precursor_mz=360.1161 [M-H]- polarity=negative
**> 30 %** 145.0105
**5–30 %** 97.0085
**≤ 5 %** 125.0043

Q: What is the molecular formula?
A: C18H17F2N3O3
Q: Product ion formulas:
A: 145.0105 C6H3F2O2-, 125.0043 C6H2FO2-
Q: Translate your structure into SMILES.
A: Cc1cnccc1CNC(=O)N1CC2Oc3c(F)ccc(F)c3OC2C1
Q: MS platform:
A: Bruker timsTOF Pro 2
Q: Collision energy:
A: 20/40/60 eV combined
Q: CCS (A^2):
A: 187.4
